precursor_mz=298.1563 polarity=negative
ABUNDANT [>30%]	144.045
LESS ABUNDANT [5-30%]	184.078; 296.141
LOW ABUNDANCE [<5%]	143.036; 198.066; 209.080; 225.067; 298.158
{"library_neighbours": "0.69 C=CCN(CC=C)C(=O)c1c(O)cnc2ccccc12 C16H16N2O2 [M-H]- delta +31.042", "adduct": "[M-H]-", "formula": "C17H21N3O2", "fragments": "225.067 C13H9N2O2-; 144.045 C9H6NO-", "groups": "amide; tertiary amine; benzene ring; pyridine; piperazine", "smiles": "CC1CN(C(=O)c2cccc3ccc(O)nc23)CC(C)N1C", "instrument": "Bruker timsTOF Pro 2", "collision_energy": "40 eV", "ccs": "170.4"}
